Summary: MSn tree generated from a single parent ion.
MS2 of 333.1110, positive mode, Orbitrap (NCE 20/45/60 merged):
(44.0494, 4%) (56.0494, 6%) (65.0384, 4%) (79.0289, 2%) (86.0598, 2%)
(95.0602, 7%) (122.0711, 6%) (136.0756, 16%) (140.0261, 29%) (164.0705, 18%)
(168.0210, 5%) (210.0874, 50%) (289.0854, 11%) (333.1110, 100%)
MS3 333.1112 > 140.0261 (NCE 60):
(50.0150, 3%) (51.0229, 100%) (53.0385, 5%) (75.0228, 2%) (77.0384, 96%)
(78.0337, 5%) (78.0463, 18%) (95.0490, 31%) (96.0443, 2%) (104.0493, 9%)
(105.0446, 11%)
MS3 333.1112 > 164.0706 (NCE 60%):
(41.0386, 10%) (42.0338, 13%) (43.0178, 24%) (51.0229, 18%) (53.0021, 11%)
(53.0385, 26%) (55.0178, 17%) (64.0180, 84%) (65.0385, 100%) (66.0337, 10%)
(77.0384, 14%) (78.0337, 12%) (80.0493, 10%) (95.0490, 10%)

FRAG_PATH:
C16H18ClN4O2+ -(C9H11N3O2)-> C7H7ClN+
Adduct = [M+H]+
Formula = C16H17ClN4O2
Smiles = Cc1ccc(NC(=O)c2ccc(N3CCOCC3)nn2)cc1Cl
